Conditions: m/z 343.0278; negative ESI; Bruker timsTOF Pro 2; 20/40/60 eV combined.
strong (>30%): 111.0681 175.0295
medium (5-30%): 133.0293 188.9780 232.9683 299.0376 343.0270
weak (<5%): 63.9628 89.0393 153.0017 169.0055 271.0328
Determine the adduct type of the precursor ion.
[M-H]-
Exact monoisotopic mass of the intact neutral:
344.0346
Give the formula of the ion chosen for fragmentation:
C12H12ClN4O4S-
Assign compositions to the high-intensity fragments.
188.9780 C7H6ClO2S-; 175.0295 C4H7N4O2S-; 111.0681 C4H7N4-
Formula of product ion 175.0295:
C4H7N4O2S-
Neutral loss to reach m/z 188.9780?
C5H6N4O2
Top-ranked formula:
C12H13ClN4O4S
How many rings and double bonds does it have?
8
Detected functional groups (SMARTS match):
carboxylic acid; sulfonamide; benzene ring; aryl chloride
Deduced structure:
Cc1c(C(=O)O)cc(Cl)cc1S(=O)(=O)Nc1nnn(C)c1C
